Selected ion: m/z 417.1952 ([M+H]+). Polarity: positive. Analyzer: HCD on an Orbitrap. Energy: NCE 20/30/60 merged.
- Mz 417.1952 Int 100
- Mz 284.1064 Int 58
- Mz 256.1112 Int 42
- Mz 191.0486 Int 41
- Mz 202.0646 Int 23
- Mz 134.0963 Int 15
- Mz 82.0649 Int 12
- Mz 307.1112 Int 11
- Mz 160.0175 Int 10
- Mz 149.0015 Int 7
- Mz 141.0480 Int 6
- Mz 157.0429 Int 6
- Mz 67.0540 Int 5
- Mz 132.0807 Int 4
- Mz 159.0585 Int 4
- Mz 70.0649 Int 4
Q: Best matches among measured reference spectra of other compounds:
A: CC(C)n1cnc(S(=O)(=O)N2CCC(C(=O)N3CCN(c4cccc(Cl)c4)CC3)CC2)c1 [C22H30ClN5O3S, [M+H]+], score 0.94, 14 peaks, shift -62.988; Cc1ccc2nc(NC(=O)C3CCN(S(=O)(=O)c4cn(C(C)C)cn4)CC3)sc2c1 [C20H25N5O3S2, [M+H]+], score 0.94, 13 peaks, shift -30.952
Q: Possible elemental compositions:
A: C21H28N4O3S (-0.7 ppm), C18H29FN4O4S (-3.4 ppm), C23H29ClF4 (-3.5 ppm), C18H35ClF2N2S2 (-4.6 ppm); 60 CHNOPSFCl formulas within 5 ppm
Q: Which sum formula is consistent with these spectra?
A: C21H28N4O3S
Q: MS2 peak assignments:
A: 307.1112 C15H19N2O3S+; 284.1064 C12H18N3O3S+; 256.1112 C11H18N3O2S+; 202.0646 C7H12N3O2S+; 191.0486 C6H11N2O3S+; 160.0175 C4H6N3O2S+; 134.0963 C9H12N+; 82.0649 C5H8N+
Q: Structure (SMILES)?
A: CC(C)n1cnc(S(=O)(=O)N2CCC(C(=O)N3CCc4ccccc4C3)CC2)c1
Q: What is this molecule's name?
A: 2-(1-{[1-(PROPAN-2-YL)-1H-IMIDAZOL-4-YL]SULFONYL}PIPERIDINE-4-CARBONYL)-1,2,3,4-TETRAHYDROISOQUINOLINE
